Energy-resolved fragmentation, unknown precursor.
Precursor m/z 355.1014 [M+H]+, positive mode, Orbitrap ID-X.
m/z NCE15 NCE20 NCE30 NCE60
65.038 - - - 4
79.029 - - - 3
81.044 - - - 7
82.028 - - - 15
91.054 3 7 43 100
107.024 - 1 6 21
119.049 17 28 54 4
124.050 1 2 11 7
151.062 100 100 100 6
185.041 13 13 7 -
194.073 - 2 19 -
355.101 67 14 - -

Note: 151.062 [C6H7N4O+] is the top peak at low CE, replaced by 91.054 [C7H7+] once the energy is high.
What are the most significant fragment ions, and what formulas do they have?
185.041 C9H7F2O2+; 151.062 C6H7N4O+; 119.049 C8H7O+; 91.054 C7H7+
MolecularFormula:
C15H13F3N4O3
Q: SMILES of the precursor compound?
Cc1noc2ncnc(NC(CO)c3ccccc3OC(F)(F)F)c12
